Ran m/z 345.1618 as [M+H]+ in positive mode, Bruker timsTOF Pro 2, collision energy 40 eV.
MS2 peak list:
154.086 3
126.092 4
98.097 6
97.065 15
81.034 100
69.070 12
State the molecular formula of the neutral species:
C19H21FN2O3
Give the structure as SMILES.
O=C(NCC(=O)N(Cc1ccco1)c1ccc(F)cc1)C1CCCC1
